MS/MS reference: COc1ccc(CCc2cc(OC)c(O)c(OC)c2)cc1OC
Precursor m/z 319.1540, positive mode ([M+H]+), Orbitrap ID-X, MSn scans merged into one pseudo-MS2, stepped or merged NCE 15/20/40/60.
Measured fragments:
HIGH: 165.091 [C10H13O2+] 181.086 [C10H13O3+] 150.067 [C9H10O2+]. MID: 91.054 [C7H7+] 151.075 [C9H11O2+] 319.154 [C18H23O5+] 79.054 [C6H7+] 77.038 [C6H5+] 121.065 [C8H9O+] 135.044 [C8H7O2+] 103.054 [C8H7+] 134.072 [C9H10O+].
